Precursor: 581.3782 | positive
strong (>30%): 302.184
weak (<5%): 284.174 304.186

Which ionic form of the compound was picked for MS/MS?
[2M+Na]+
Molecular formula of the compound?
C15H25N3O2
Fragment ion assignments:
302.184 C15H25N3NaO2+
Which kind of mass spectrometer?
Bruker timsTOF Pro 2
Which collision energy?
60 eV
Collision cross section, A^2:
261.6
